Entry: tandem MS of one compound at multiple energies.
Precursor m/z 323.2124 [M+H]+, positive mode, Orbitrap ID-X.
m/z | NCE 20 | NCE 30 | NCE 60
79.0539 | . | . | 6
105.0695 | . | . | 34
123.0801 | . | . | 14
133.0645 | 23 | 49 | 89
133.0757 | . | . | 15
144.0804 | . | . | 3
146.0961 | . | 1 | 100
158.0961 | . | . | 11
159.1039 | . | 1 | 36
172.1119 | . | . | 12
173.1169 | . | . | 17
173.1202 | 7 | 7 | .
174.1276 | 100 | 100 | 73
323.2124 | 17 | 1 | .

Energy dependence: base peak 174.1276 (C12H16N+) at low CE -> 146.0961 (C10H12N+) at high CE.
{"fragments": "174.1276 C12H16N+; 172.1119 C12H14N+; 159.1039 C11H13N+; 158.0961 C11H12N+; 146.0961 C10H12N+; 133.0645 C9H9O+; 105.0695 C8H9+", "formula": "C21H26N2O", "smiles": "Cc1ccc(C(=O)NCCc2ccc3c(c2)CCCN3C)cc1C"}
